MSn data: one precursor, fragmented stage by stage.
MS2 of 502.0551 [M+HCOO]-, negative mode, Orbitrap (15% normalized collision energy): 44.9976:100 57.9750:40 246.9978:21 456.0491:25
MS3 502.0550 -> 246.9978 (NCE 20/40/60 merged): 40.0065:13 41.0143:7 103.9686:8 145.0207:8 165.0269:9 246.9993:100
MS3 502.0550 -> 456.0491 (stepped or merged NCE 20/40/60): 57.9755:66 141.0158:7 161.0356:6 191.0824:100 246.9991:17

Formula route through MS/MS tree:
C19H18F2N3O7S2- -(CH2O2)-> C18H16F2N3O5S2-
formula	C18H17F2N3O5S2
smiles	COc1ccc(CN(c2ncns2)S(=O)(=O)c2cc(F)c(CO)cc2F)c(OC)c1
